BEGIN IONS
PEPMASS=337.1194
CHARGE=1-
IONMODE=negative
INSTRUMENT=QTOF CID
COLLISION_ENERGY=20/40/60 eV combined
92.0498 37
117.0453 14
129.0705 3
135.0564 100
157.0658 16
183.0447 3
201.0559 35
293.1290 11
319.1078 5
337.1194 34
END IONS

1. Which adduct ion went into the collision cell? [M-H]-
2. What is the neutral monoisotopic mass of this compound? 338.1267
3. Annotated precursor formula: C19H17N2O4-
4. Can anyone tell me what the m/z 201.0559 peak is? C12H9O3-
5. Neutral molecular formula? C19H18N2O4
6. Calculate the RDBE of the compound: 12
7. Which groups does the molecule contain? carboxylic acid, amide, benzene ring
8. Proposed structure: NC(=O)c1ccc(NC(=O)CC2(C(=O)O)Cc3ccccc3C2)cc1
